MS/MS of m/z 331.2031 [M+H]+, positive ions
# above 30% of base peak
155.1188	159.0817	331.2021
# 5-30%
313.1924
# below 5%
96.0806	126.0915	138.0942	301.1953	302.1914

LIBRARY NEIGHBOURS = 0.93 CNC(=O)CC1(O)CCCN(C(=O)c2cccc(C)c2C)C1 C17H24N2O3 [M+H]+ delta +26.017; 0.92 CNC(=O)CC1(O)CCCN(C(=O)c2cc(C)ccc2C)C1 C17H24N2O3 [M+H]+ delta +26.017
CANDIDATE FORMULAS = C9H27FN8O2S (-1.1 ppm), C18H31ClO3 (-1.1 ppm), C17H23FN6 (-3.0 ppm), C19H26N2O3 (+4.5 ppm); 27 CHNOPSFCl formulas within 10 ppm
FORMULA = C19H26N2O3
PRECURSOR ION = C19H27N2O3+
FRAGMENTS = 313.1924 C19H25N2O2+, 159.0817 C11H11O+, 155.1188 C8H15N2O+
NEUTRAL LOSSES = H2O (water) to 313.1924
SMILES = CNC(=O)CC1(O)CCCN(C(=O)c2ccc(C)c3c2CCC3)C1
INSTRUMENT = Bruker timsTOF Pro 2
COLLISION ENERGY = 20 eV
CCS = 179.5
